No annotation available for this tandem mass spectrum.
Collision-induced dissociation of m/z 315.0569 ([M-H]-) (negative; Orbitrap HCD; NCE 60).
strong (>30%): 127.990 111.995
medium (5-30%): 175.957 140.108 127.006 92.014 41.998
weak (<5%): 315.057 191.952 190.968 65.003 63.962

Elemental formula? C13H17ClN2O3S
Structural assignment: CC1(C)CCCC1C(=O)NS(=O)(=O)c1cncc(Cl)c1
